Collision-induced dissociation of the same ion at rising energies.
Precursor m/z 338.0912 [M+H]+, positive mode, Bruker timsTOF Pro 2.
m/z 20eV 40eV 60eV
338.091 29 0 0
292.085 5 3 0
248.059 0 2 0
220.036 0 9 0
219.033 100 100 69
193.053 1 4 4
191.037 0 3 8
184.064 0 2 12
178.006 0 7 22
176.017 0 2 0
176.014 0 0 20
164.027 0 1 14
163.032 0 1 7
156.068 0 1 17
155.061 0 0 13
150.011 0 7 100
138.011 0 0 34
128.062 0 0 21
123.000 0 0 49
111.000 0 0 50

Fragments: 219.033 C11H8ClN2O+; 156.068 C10H8N2+; 155.061 C10H7N2+; 111.000 C6H4Cl+
Formula: C15H16ClN3O4
Smiles: Cc1nn(-c2ccc(Cl)cc2)cc1C(=O)NCCC(O)C(=O)O
